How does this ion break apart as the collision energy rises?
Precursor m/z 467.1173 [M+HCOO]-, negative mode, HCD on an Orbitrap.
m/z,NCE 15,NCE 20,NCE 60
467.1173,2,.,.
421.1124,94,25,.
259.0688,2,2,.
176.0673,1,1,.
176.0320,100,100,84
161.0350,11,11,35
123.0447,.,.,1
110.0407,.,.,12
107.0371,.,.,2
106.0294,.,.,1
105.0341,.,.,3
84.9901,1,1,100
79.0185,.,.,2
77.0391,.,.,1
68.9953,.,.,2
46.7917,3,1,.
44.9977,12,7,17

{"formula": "C19H17F3N4O4", "smiles": "O=C(NCCCn1nc(-c2ccco2)ccc1=O)Nc1ccc(OC(F)(F)F)cc1"}
